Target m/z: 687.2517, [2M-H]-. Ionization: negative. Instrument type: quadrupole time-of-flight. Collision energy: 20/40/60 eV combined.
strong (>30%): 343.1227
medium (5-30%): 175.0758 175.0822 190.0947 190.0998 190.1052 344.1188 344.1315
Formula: C17H20N4O2S
Smiles: Cc1ccsc1CNC(=O)Cc1c(C)nc2c(c1C)c(=O)[nH]n2C
